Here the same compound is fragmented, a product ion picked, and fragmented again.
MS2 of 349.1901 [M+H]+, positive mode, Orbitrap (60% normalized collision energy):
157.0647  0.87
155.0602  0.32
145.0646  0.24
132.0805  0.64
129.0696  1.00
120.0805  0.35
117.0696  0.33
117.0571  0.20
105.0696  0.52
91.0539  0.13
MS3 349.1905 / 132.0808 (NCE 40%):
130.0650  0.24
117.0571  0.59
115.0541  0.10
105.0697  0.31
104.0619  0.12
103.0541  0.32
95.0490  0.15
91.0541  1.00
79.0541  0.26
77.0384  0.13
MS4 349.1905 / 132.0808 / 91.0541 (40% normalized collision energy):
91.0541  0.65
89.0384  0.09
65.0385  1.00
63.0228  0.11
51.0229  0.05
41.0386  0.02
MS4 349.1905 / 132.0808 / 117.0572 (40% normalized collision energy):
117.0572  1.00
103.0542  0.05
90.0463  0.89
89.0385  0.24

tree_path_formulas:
C22H25N2O2+, minus C13H15NO2 gives C9H10N+, minus C2H3N gives C7H7+
C22H25N2O2+, minus C13H15NO2 gives C9H10N+, minus CH3 gives C8H7N+
Question: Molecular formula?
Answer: C22H24N2O2
Question: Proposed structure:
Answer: CN(C)C(CNC(=O)COc1ccc2ccccc2c1)c1ccccc1
